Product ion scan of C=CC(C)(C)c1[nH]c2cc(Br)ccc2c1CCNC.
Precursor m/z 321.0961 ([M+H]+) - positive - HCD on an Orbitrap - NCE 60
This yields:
• 44.0496 (int. 294) (C2H6N+)
• 69.0699 (int. 211) (C5H9+)
• 155.0732 (int. 108) (C11H9N+)
• 167.0733 (int. 174)
• 168.0811 (int. 207)
• 169.0889 (int. 115)
• 181.0890 (int. 1000) (C13H11N+)
• 182.0968 (int. 147) (C13H12N+)
• 196.1124 (int. 741) (C14H14N+)
• 207.9761 (int. 349) (C9H7BrN+)
• 209.1204 (int. 129) (C15H15N+)
• 260.0074 (int. 351) (C13H11BrN+)
